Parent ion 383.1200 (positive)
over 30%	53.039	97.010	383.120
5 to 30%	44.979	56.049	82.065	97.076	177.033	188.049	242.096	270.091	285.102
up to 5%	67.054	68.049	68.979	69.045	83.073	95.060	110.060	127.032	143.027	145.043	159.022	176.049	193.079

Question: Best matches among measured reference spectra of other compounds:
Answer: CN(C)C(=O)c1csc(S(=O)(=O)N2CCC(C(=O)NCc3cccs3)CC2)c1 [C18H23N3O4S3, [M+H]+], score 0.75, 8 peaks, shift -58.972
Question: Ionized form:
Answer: [M+H]+
Question: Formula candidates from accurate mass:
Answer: C25H19O2P (+1.2 ppm), C16H22N4O3S2 (-1.6 ppm), C9H24Cl2N6O6 (-1.9 ppm), C10H18F4N4O7 (+4.1 ppm); 78 CHNOPSFCl formulas within 5 ppm
Question: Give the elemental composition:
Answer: C16H22N4O3S2
Question: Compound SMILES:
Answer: CCn1cnc(S(=O)(=O)N2CCC(C(=O)NCc3cccs3)CC2)c1
Question: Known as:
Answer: 1-[(1-ETHYL-1H-IMIDAZOL-4-YL)SULFONYL]-N-[(THIOPHEN-2-YL)METHYL]PIPERIDINE-4-CARBOXAMIDE
Question: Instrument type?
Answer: Orbitrap ID-X, MSn scans merged into one pseudo-MS2
Question: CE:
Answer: merged NCE 20/30/40/60
